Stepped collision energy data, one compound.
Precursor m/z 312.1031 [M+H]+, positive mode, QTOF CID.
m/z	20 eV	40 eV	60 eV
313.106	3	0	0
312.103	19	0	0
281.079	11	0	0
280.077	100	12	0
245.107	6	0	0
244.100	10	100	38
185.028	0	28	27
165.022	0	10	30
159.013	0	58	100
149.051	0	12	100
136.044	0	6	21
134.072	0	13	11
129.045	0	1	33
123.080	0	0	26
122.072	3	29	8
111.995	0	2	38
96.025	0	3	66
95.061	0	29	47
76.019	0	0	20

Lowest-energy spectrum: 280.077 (C12H12ClFN5+) on top. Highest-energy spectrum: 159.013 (C6H5ClFN2+) on top.
Q: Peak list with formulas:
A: 280.077 C12H12ClFN5+, 244.100 C12H11FN5+, 185.028 C8H7ClFN2+, 165.022 C8H6ClN2+, 159.013 C6H5ClFN2+, 149.051 C8H6FN2+, 136.044 C7H5FN2+, 129.045 C8H5N2+
Q: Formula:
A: C13H15ClFN5O
Q: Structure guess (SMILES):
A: Clc1cncc(F)c1NC1CCc2nc(COC)nn2C1
